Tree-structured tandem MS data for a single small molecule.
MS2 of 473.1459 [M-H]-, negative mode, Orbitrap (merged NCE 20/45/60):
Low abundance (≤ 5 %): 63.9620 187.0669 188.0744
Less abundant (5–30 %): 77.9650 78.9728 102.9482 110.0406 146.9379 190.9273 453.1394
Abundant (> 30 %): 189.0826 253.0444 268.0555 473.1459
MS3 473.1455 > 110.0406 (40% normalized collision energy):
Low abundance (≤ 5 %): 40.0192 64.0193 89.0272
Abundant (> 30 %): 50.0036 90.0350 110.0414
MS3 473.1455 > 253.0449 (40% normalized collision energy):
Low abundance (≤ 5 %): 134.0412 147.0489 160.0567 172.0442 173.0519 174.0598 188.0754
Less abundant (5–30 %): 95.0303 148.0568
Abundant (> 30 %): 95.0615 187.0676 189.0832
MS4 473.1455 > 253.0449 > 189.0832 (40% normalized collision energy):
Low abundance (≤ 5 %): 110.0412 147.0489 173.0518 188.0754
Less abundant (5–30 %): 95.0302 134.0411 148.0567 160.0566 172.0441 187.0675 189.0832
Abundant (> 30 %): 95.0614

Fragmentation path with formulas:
C23H23F2N4O3S- -(C17H18FN3O3S)-> C6H5FN-
C23H23F2N4O3S- -(C12H13FN2O)-> C11H10FN2O2S- -(O2S)-> C11H10FN2-
{"formula": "C23H24F2N4O3S", "smiles": "Cc1nn(-c2ccc(F)cc2)c(C)c1S(=O)(=O)N1CCC(C(=O)Nc2ccccc2F)CC1"}
